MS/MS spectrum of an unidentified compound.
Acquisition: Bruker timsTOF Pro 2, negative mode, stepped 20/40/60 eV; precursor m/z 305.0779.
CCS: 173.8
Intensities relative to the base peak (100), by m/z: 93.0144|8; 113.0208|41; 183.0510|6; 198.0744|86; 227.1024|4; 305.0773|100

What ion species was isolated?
[M-H]-
Elemental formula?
C12H16F2N2O3S
Structural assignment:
CC(NC(=O)CCNS(C)(=O)=O)c1ccc(F)c(F)c1
